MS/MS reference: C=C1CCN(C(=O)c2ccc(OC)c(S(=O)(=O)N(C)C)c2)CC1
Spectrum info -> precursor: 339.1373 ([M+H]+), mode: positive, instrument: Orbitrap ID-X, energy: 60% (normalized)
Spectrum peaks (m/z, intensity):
{"x": [44.0496, 67.0544, 77.0388, 79.0544, 95.0495, 105.0339, 133.0290, 151.0397, 157.0894, 172.1131, 199.0072, 200.1081],
 "int": [19, 30, 21, 21, 59, 100, 62, 48, 29, 42, 30, 23]}
